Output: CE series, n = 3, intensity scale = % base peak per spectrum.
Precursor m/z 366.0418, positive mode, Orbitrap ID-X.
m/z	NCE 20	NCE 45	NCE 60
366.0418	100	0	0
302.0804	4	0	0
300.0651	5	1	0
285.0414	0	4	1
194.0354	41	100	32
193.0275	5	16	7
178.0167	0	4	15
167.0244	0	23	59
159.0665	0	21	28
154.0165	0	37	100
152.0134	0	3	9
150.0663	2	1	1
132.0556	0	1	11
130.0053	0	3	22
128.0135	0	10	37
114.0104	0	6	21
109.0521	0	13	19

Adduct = [M+H]+
Fragments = 193.0275 C8H6ClN4+, 178.0167 C8H5ClN3+, 159.0665 C8H7N4+, 114.0104 C5H5ClN+
Formula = C14H12ClN5O3S
Smiles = COc1cncc(S(=O)(=O)Nc2ccn(-c3ncccc3Cl)n2)c1
